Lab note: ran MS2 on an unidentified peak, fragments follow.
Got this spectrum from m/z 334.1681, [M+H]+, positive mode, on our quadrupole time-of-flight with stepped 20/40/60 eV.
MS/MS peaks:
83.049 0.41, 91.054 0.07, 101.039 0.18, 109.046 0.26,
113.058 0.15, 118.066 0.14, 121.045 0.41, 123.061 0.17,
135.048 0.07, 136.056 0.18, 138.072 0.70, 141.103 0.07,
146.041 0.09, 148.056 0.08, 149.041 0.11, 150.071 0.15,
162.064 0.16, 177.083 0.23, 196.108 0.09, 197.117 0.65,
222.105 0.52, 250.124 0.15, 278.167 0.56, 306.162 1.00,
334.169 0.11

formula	C16H20FN5O2
name	3-(3-fluorophenyl)-2-(5-methyl-1H-1,2,3,4-tetrazol-1-yl)-N-[(oxolan-3-yl)methyl]propanamide
smiles	Cc1nnnn1C(Cc1cccc(F)c1)C(=O)NCC1CCOC1
